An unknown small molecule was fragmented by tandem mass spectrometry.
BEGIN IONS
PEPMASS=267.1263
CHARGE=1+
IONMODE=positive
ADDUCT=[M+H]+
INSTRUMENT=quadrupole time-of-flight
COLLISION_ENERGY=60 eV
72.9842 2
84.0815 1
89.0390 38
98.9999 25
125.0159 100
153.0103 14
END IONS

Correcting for [M+H]+, the parent compound comes out at 267.1263 - 1.0073 = 266.1190 Da.
17 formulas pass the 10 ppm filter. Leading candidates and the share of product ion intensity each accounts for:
C9H16F2N4O3 -0.1 ppm, 78%
C14H19ClN2O +1.6 ppm, 100%
C13H19N2O2P +2.3 ppm, 100%
C12H18N4OS -4.2 ppm, 100%
C12H15FN4O2 +4.2 ppm, 99%
Both C14H19ClN2O and C13H19N2O2P account for the product ions equally. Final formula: C14H19ClN2O (+1.6 ppm, RDBE 6).
Consistent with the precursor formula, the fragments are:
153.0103 C8H6ClO+, loss of C6H14N2
125.0159 C7H6Cl+, loss of C7H14N2O; chlorobenzyl
89.0390 C7H5+, loss of C7H15ClN2O
Interpreted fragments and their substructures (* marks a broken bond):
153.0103 *C(=O)c1ccc(Cl)c(C)c1
125.0159 *c1ccc(Cl)c(C)c1
89.0390 *c1ccc(*)c(C)c1
Match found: C14H19ClN2O / Cc1cc(C(=O)N(C)C2CCNCC2)ccc1Cl
